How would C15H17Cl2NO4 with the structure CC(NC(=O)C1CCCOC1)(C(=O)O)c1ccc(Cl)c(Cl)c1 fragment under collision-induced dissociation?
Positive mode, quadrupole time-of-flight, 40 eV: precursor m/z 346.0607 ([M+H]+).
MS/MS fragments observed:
67.054; 4% (C5H7+)
85.065; 38% (C5H9O+)
113.060; 15% (C6H9O2+)
170.977; 100% (C8H5Cl2+)
188.004; 86% (C8H8Cl2N+)
188.988; 18% (C8H7Cl2O+)
198.971; 11% (C9H5Cl2O+)
216.982; 32% (C9H7Cl2O2+)
